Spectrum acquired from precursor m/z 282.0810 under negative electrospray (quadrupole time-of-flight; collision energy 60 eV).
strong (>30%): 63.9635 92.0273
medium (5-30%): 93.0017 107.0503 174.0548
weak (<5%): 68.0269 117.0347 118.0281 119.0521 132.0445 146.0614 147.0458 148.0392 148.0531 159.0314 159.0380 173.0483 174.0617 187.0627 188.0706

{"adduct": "[M-H]-", "formula": "C13H17NO4S", "smiles": "COc1cccc(C(=O)NC2CCS(=O)(=O)C2C)c1"}
